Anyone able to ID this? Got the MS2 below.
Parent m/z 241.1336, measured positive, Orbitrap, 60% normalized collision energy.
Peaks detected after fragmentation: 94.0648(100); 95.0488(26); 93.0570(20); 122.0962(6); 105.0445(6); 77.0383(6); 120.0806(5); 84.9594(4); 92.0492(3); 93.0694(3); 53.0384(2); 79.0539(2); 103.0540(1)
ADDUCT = [M+H]+
FORMULA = C15H16N2O
GROUPS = urea, benzene ring
SMILES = C(=O)(Nc1ccccc1)Nc1ccc(CC)cc1
NAME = INH14
